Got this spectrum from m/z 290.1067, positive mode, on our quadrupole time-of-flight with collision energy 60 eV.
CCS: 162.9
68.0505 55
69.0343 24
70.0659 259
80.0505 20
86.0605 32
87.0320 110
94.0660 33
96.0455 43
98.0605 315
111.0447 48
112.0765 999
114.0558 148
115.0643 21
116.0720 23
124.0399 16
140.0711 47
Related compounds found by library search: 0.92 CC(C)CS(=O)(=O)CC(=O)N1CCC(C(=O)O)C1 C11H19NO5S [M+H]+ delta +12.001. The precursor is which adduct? [M+H]+. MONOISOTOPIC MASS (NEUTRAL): 289.0984. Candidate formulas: C12H19NO5S (+3.6 ppm), C14H16N3O2P (+4.9 ppm), C10H16ClF4N3 (+8.8 ppm); 33 CHNOPSFCl formulas within 10 ppm. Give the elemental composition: C12H19NO5S. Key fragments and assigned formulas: 140.0711 C7H10NO2+; 114.0558 C5H8NO2+; 112.0765 C6H10NO+; 111.0447 C6H7O2+; 98.0605 C5H8NO+; 87.0320 C3H5NO2+; 70.0659 C4H8N+; 68.0505 C4H6N+. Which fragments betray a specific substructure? 70.0659 = pyrrolinium (proline/pyrrolidine immonium). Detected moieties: carboxylic acid; amide; sulfone; pyrrolidine. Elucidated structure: C1CC(C(=O)O)CN1C(=O)CS(=O)(=O)C1CCCC1.
